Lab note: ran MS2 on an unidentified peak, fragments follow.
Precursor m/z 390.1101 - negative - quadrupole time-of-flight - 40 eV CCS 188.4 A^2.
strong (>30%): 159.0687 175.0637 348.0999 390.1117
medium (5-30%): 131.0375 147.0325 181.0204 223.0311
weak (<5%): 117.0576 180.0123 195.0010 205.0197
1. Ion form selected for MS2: [M-H]-
2. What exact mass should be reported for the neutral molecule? 391.1177
3. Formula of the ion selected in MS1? C16H19F3N3O3S-
4. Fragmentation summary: 348.0999 C14H17F3N3O2S-, 180.0123 C8H6NO2S-, 159.0687 C10H9NO-, 131.0375 C8H5NO-
5. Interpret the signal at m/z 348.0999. C14H17F3N3O2S-
6. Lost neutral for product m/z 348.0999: C2H2O
7. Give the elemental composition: C16H20F3N3O3S
8. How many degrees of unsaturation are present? 7
9. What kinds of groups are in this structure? lactam; tertiary amine; sulfonamide; benzene ring; piperazine; trifluoromethyl
10. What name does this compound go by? 7-{[4-(2,2,2-trifluoroethyl)piperazin-1-yl]sulfonyl}-2,3,4,5-tetrahydro-1H-1-benzazepin-2-one
11. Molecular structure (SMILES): O=C1CCCc2cc(S(=O)(=O)N3CCN(CC(F)(F)F)CC3)ccc2N1
